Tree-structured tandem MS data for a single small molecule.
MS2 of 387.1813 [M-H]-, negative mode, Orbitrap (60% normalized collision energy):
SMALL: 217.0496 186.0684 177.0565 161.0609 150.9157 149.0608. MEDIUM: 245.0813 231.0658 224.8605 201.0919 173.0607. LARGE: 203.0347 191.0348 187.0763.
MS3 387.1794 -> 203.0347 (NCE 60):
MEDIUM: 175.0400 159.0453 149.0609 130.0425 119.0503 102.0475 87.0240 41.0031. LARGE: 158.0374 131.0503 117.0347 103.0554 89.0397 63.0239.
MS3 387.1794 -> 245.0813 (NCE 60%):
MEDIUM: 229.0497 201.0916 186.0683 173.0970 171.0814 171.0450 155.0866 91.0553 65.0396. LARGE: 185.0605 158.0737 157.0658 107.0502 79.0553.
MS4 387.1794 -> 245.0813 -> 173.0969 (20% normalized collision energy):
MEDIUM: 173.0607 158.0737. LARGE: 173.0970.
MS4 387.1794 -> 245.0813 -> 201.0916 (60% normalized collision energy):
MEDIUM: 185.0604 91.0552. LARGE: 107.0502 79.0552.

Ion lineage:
C22H27O6- -(C8H14O2)-> C14H13O4- -(C2O3)-> C12H13O-
C22H27O6- -(C8H14O2)-> C14H13O4- -(CO2)-> C13H13O2-
- Elemental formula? C22H28O6
- What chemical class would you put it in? Terpene lactones
- What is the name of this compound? Mycophenolic acid IV
- Suggested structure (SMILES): COc1c(C)c2c(c(O)c1CC=C(C)CCC=C(C)CCC(=O)O)C(=O)OC2
